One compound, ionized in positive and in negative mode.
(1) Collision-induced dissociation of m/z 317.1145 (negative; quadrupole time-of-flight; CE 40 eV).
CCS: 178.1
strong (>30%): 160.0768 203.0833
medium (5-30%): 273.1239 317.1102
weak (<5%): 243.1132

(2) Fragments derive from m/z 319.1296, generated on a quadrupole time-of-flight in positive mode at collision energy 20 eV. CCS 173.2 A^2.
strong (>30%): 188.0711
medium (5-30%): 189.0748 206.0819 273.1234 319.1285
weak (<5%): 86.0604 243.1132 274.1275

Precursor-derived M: 318.1218 from 317.1145 as [M-H]-; 318.1223 from 319.1296 as [M+H]+.
- Provide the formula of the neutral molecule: C16H18N2O5
- Assign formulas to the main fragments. from the [M+H]+ precursor, 273.1234 C15H17N2O3+, 206.0819 C11H12NO3+, 188.0711 C11H10NO2+
- Best-matching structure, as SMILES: O=C(NC1CCOC1C(=O)O)c1cccc(N2CCCC2=O)c1
